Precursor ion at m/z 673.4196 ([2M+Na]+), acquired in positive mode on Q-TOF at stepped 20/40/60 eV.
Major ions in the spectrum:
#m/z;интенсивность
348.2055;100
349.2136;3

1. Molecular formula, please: C20H27N3O
